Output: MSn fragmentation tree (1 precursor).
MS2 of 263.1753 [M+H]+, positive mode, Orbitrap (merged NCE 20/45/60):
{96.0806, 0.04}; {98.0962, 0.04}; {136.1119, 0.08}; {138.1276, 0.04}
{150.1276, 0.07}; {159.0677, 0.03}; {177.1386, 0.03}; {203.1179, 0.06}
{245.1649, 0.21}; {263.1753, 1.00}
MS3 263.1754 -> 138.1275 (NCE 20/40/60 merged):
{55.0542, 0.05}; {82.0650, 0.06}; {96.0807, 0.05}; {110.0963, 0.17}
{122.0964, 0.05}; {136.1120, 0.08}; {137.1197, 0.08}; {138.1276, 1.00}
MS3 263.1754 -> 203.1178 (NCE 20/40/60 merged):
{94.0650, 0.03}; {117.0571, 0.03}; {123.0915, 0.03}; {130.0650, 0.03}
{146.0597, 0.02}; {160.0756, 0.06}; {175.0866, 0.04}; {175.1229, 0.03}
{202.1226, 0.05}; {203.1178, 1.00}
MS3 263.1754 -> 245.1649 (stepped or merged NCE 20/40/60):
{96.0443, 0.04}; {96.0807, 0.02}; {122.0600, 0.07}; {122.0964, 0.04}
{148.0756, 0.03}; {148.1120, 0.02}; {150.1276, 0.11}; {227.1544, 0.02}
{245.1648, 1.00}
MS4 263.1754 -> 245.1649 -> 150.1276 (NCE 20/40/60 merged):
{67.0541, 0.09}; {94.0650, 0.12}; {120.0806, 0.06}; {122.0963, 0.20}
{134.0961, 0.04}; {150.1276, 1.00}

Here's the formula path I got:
C15H23N2O2+ -(C6H7NO2)-> C9H16N+
C15H23N2O2+ -(C3H8O)-> C12H15N2O+
C15H23N2O2+ -(H2O)-> C15H21N2O+ -(C5H5NO)-> C10H16N+
1. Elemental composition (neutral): C15H22N2O2
2. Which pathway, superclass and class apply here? Alkaloids / Lysine alkaloids
3. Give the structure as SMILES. O=C1C=CCC2C3CCC[N+]4([O-])CCCC(CN12)C34
4. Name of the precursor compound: Oxysophocarpine
